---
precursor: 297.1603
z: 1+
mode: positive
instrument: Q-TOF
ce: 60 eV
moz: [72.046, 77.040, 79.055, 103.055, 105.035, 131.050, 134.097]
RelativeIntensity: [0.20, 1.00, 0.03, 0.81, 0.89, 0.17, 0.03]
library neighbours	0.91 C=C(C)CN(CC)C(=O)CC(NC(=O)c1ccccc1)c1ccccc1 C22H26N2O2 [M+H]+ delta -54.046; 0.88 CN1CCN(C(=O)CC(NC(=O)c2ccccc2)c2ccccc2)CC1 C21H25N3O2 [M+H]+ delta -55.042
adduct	[M+H]+
neutral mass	296.1525
formula	C18H20N2O2
fragments	105.035 C7H5O+, 103.055 C8H7+, 77.040 C6H5+
diagnostic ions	105.035 = benzoyl; 77.040 = phenyl
rdbe	10
groups	amide; benzene ring
smiles	O=C(NC(CC(=O)N(C)C)c1ccccc1)c1ccccc1
